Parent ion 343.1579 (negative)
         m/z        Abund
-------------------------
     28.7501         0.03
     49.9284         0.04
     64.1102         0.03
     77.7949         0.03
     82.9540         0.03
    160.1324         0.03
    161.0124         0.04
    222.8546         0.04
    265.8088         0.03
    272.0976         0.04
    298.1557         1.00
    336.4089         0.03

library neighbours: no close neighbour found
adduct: [M-H]-
candidate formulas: C18H21FN4O2 (+0.9 ppm), C13H22ClFN8 (+3.4 ppm), C13H21F5N4O (+4.7 ppm), C13H27F2N2O4P (-7.2 ppm), C14H27ClF2N2O3 (-7.7 ppm); 52 CHNOPSFCl formulas within 10 ppm
formula: C18H21FN4O2
groups: amide, alcohol, benzene ring, aryl fluoride
smiles: O=C(CC=Cc1ccccc1F)NCC1CC(c2nnc[nH]2)CC1O
name: 4-(2-fluorophenyl)-N-{[(1S,2S,4R)-2-hydroxy-4-(4H-1,2,4-triazol-3-yl)cyclopentyl]methyl}but-3-enamide
instrument: Bruker timsTOF Pro 2
collision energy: 40 eV
ccs: 186.3
